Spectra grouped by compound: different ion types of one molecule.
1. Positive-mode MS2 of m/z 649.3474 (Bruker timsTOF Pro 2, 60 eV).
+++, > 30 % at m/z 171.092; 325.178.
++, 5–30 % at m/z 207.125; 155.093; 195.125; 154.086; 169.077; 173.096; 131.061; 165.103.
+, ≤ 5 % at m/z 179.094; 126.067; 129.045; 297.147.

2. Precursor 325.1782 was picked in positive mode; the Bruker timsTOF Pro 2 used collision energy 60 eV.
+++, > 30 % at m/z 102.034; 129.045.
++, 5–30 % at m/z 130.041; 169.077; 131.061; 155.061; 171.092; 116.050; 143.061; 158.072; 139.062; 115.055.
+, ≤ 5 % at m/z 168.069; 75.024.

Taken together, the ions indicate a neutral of 324.1701 from 649.3474 as [2M+H]+; 324.1709 from 325.1782 as [M+H]+.
FORMULA: C17H20N6O
FRAGMENTS: from the [2M+H]+ precursor, 325.178 C17H21N6O+, 207.125 C10H15N4O+, 195.125 C9H15N4O+, 171.092 C11H11N2+, 155.093 C6H11N4O+
NAME: 4-(3-{[(2-amino-6-oxo-1,6-dihydropyrimidin-4-yl)methyl](methyl)amino}pyrrolidin-1-yl)benzonitrile
SMILES: CN(Cc1cc(=O)[nH]c(N)n1)C1CCN(c2ccc(C#N)cc2)C1
